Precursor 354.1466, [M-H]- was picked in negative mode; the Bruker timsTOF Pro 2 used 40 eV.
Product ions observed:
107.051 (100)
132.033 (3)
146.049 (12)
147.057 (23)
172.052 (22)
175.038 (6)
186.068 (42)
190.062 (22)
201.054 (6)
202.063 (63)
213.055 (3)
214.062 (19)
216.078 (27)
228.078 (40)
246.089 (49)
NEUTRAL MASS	355.1532
PRECURSOR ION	C19H20N3O4-
FORMULA	C19H21N3O4
RDBE	11
GROUPS	amide, alcohol, benzene ring, imidazole
SMILES	Cc1cccc(OCC(O)CNC(=O)c2ccc3c(c2)[nH]c(=O)n3C)c1
